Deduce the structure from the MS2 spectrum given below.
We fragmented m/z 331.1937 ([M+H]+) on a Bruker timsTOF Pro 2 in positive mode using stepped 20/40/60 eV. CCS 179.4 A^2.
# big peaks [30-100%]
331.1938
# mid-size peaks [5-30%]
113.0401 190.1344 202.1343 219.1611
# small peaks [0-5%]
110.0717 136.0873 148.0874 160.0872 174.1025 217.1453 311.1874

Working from [M+H]+: M = 331.1937 - 1.0073 = 330.1864 Da.
A 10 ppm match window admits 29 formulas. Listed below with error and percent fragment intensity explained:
C16H28FN2O2P -2.5 ppm, 100%
C18H23FN4O +2.5 ppm, 100%
C17H28ClFN2O -3.0 ppm, 100%
Tied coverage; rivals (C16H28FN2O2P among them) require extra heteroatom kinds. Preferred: C18H23FN4O, +2.5 ppm, RDBE 9.
Formulas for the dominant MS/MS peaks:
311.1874 C18H23N4O+, loss of hydrogen fluoride (FH)
202.1343 C12H16N3+, loss of C6H8FNO
190.1344 C11H16N3+, loss of C7H8FNO
148.0874 C8H10N3+, loss of C10H14FNO
136.0873 C7H10N3+, loss of C11H14FNO
113.0401 C6H6FO+, loss of C12H18N4
110.0717 C5H8N3+, loss of C13H16FNO
Everything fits C1CC1c1n[nH]c(C2CN(C(=O)C(F)=C3CCC3)CC2C2CC2)n1, a C18H23FN4O molecule.
No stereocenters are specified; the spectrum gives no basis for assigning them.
